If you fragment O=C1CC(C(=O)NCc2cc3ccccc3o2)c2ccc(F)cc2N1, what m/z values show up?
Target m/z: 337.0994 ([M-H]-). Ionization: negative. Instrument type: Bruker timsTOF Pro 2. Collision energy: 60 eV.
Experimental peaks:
164.0519,479;162.0366,999;149.0287,263;146.0415,228;144.0456,78;142.0296,244;136.0571,132;134.0416,907;126.0353,122;119.0500,101;117.0348,635;114.0350,146
